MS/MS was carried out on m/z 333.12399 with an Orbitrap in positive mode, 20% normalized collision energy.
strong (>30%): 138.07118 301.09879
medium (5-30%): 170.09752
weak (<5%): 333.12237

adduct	[M+H]+
neutral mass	332.1172
precursor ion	C17H18FN2O4+
fragments	301.09879 C16H14FN2O3+, 170.09752 C9H13FNO+, 138.07118 C8H9FN+
neutral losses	CH4O (methanol) to 301.09879
formula	C17H17FN2O4
rdbe	10
groups	methoxy, urea, benzene ring, aryl fluoride
smiles	COC(CNC(=O)Nc1ccc2c(c1)OCO2)c1cccc(F)c1
